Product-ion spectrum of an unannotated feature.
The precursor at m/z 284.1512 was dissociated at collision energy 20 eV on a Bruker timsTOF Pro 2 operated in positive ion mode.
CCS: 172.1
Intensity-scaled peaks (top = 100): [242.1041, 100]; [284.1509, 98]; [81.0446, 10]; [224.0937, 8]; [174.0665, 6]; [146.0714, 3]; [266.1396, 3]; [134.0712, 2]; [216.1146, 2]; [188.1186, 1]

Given [M+H]+, one obtains M = 284.1512 - 1.0073 = 283.1439 Da.
17 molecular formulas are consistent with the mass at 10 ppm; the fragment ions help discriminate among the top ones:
C7H19ClFN9 +1.2 ppm, 82%
C15H17N5O +2.2 ppm, 96%
C11H22FNO6 +2.9 ppm, 82%
C15H25NS2 +3.8 ppm, 74%
Fragments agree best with C15H17N5O, which has 10 rings plus double bonds and a +2.2 ppm error.
What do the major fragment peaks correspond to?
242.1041 C12H12N5O+, loss of propene (C3H6)
224.0937 C12H10N5+, loss of C3H8O
174.0665 C9H8N3O+, loss of C6H10N2
146.0714 C8H8N3+, loss of C7H10N2O
81.0446 C4H5N2+, loss of C11H13N3O
Fragment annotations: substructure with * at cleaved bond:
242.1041 *n1cc2cc(NC(=O)Cn3cccn3)ccc2n1
174.0665 *CC(=O)Nc1ccc2nn(*)cc2c1
81.0446 *Cn1cccn1
Structure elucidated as CC(C)n1cc2cc(NC(=O)Cn3cccn3)ccc2n1; its formula is C15H17N5O.
